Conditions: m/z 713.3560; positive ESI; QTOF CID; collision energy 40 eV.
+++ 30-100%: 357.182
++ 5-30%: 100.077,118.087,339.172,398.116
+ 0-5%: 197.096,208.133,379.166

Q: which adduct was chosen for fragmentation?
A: [2M+H]+
Q: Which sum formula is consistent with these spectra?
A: C20H24N2O4
Q: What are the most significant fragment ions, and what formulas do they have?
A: 357.182 C20H25N2O4+; 339.172 C20H23N2O3+; 197.096 C14H13O+; 118.087 C5H12NO2+; 100.077 C5H10NO+
Q: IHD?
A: 10
Q: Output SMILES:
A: O=C(NCc1cccc(OCc2ccccc2)c1)N1CCC(O)(CO)C1
